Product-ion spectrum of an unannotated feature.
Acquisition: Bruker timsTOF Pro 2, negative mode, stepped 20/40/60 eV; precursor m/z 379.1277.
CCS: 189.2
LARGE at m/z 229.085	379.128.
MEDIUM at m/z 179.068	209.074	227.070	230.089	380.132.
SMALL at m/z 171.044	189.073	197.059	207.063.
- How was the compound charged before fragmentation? [M-H]-
- Formula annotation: C19H19F3N2O3
- Top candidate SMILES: COc1ccc(NC(=O)C2(c3cccc(C(F)(F)F)c3)CCOCC2)cn1
